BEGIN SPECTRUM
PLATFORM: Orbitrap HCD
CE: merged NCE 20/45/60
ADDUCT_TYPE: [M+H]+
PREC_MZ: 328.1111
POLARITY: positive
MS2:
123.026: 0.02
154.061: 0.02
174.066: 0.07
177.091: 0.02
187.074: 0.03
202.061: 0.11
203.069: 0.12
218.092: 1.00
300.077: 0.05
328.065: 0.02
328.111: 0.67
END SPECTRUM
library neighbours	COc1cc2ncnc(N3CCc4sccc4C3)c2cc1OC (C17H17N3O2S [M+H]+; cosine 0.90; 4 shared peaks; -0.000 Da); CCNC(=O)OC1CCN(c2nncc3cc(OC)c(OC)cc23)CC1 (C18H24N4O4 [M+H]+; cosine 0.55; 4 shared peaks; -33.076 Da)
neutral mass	327.1041
candidate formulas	C17H17N3O2S (-1.0 ppm), C17H14F5N (-2.5 ppm), C10H20ClFN5O2P (+3.4 ppm), C11H23Cl2N5S (-4.0 ppm); 30 CHNOPSFCl formulas within 5 ppm
formula	C17H17N3O2S
fragments	203.069 C10H9N3O2+
smiles	CC1=C(C(=O)Nc2ccccc2)C(c2ccc(C)o2)NC(=S)N1
